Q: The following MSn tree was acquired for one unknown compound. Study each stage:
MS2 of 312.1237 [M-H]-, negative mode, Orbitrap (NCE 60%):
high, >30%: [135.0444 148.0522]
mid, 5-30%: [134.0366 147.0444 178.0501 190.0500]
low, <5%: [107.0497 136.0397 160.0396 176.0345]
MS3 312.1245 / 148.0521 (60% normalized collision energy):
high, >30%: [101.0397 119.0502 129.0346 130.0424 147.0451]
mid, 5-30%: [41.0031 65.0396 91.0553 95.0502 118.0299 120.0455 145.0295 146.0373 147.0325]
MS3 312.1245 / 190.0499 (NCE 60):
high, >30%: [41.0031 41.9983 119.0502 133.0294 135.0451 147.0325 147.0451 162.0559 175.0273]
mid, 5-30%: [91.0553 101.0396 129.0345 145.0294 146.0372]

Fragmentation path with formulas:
C18H18NO4-, minus C9H10NO2 gives C9H8O2-
C18H18NO4-, minus C8H10O gives C10H8NO3-
FORMULA	C18H19NO4
CLASS	Benzenoids / Phenols
NAME	N-Caffeoyl O-methyltyramine
SMILES	COc1ccc(CCNC(=O)C=Cc2ccc(O)c(O)c2)cc1
